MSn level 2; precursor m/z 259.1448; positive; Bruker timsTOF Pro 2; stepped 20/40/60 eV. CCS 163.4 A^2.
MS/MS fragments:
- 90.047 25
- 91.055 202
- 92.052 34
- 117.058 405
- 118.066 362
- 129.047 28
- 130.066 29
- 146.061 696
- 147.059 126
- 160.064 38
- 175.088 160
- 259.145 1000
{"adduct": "[M+H]+", "neutral_mass": "258.1368", "precursor_ion": "C15H19N2O2+", "fragments": "175.088 C10H11N2O+, 160.064 C9H8N2O+, 146.061 C9H8NO+, 118.066 C8H8N+, 117.058 C8H7N+", "formula": "C15H18N2O2", "rdbe": "8", "groups": "amide; alcohol; pyridine", "smiles": "O=C(c1cccnc1C1CC1)N1CC(O)(C2CC2)C1"}
